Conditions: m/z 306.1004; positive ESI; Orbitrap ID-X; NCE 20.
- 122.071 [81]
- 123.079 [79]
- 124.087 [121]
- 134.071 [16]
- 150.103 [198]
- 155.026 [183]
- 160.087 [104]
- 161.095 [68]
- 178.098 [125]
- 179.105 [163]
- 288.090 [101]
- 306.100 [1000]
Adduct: [M+H]+
Formula: C15H16ClN3O2
Smiles: Cc1cc(CNC(=O)C(C)Oc2cccc(Cl)c2)ncn1
Name: 2-(3-chlorophenoxy)-N-[(6-methylpyrimidin-4-yl)methyl]propanamide
